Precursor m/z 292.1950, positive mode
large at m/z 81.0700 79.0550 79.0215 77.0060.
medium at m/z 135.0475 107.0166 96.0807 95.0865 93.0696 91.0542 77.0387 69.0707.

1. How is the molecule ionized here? [M+H]+
2. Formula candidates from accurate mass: C14H29NO3S (+3.1 ppm), C12H26FN5S (-5.4 ppm), C15H22FN5 (+6.2 ppm); 5 CHNOPSFCl formulas within 10 ppm
3. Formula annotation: C14H29NO3S
4. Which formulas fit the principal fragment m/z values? 135.0475 C5H11O2S+; 107.0166 C3H7O2S+; 95.0865 C7H11+; 91.0542 C7H7+; 81.0700 C6H9+; 79.0550 C6H7+; 79.0215 C2H7OS+; 77.0060 C2H5OS+
5. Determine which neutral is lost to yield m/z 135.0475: C9H19NO
6. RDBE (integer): 1
7. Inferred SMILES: CCS(=O)(=O)CC(C)NCC1CCOC1C(C)(C)C
8. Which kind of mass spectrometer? Bruker timsTOF Pro 2
9. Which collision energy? 60 eV
10. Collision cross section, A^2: 168.6
